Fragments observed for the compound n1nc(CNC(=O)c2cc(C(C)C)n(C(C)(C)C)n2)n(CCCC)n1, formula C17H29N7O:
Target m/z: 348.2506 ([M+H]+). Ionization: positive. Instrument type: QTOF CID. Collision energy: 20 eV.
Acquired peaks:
S [30-100%] at m/z 292.1888 [C13H22N7O+].
M [5-30%] at m/z 137.0716 [C7H9N2O+]	166.0981 [C8H12N3O+].
W [0-5%] at m/z 236.1256 [C9H14N7O+]	249.1712	274.1782 [C13H20N7+]	348.2516 [C17H30N7O+].
Collision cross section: 194.6
